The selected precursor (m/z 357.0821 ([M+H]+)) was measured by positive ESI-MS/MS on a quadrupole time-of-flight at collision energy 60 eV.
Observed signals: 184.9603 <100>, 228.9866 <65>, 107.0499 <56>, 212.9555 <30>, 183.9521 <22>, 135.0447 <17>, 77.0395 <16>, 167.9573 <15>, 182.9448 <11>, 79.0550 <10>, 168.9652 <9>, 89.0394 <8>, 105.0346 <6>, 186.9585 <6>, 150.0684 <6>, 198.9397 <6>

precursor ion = C15H22BrN2O3+
fragments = 228.9866 C9H10BrO2+; 212.9555 C8H6BrO2+; 184.9603 C7H6BrO+; 183.9521 C7H5BrO+; 107.0499 C7H7O+
diagnostic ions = 107.0499 = hydroxybenzyl; 77.0395 = phenyl
formula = C15H21BrN2O3
groups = lactam, methoxy, secondary amine, benzene ring, aryl bromide
smiles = COc1cc(Br)c(CNC2CCCCNC2=O)cc1OC
name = 3-{[(2-bromo-4,5-dimethoxyphenyl)methyl]amino}azepan-2-one
